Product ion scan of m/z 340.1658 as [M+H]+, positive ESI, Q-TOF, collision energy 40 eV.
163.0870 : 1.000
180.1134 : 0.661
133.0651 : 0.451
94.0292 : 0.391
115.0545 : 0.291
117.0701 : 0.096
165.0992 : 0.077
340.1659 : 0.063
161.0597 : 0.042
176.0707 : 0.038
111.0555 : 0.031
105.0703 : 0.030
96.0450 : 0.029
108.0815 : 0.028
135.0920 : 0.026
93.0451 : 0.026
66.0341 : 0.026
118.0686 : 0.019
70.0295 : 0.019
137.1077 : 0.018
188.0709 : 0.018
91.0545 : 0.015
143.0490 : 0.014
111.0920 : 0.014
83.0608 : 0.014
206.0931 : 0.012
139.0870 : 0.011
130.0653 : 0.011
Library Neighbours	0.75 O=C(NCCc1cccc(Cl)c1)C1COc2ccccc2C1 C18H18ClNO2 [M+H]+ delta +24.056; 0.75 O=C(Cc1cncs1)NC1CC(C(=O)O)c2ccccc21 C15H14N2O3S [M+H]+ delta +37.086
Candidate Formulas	C19H21N3O3 (+0.7 ppm), C16H28ClF2NS (-4.1 ppm), C12H18FN9O2 (+5.2 ppm), C19H24ClF2N (+5.9 ppm), C10H26N7O2PS (-6.2 ppm); 46 CHNOPSFCl formulas within 10 ppm
Formula	C19H21N3O3
Smiles	Cc1nc(C(C)C)ncc1C(=O)NC1CC(C(=O)O)c2ccccc21
